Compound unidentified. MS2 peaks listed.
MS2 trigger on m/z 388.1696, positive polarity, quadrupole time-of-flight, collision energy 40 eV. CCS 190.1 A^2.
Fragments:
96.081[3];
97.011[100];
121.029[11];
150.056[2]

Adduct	[M+H]+
Neutral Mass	387.1617
Precursor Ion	C20H26N3O3S+
Fragments	121.029 C7H5O2+; 97.011 C5H5S+; 96.081 C6H10N+
Formula	C20H25N3O3S
Rdbe	10
Groups	amide, tertiary amine, benzene ring, piperidine, thiophene
Smiles	NC(=O)COc1ccccc1C(=O)NCC1CCN(Cc2cccs2)CC1
